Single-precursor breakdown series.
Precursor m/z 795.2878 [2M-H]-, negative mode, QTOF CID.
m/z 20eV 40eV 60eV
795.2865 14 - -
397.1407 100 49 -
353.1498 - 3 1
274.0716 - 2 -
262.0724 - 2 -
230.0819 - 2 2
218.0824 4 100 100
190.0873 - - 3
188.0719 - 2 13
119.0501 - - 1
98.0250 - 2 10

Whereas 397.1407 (C21H21N2O6-) is the most intense fragment under gentle conditions, 218.0824 (C12H12NO3-) prevails under harsh ones.
{"fragments": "397.1407 C21H21N2O6-; 218.0824 C12H12NO3-; 188.0719 C11H10NO2-; 98.0250 C4H4NO2-", "formula": "C21H22N2O6", "smiles": "COc1ccc(N2CC(C(=O)NCc3ccc(OC)c(C(=O)O)c3)CC2=O)cc1"}
